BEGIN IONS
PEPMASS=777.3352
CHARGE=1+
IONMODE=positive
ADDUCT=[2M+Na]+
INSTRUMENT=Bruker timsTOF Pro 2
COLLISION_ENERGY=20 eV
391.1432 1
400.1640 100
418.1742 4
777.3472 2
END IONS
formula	C22H23N3O3
